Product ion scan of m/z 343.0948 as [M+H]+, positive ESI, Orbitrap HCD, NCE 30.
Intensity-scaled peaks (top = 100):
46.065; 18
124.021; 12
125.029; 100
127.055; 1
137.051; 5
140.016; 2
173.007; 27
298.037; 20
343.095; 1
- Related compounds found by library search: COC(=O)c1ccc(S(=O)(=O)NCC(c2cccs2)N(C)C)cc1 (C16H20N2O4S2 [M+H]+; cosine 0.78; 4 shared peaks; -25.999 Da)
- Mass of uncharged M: 342.0872
- Possible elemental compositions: C11H16F2N2O8 (+0.2 ppm), C15H19FN2O2S2 (+1.0 ppm), C17H23ClOS2 (-1.1 ppm), C10H11F5N6O2 (+3.4 ppm), C11H20Cl2F4N2O (-4.0 ppm); 53 CHNOPSFCl formulas within 5 ppm
- Composition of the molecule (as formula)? C15H19FN2O2S2
- What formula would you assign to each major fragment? 298.037 C13H13FNO2S2+, 173.007 C7H6FO2S+, 125.029 C6H7NS+, 124.021 C6H6NS+, 46.065 C2H8N+
- List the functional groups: tertiary amine; sulfonamide; benzene ring; thiophene; aryl fluoride
- SMILES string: O=S(=O)(NCC(c1ccsc1)N(C)C)c1ccc(F)c(C)c1
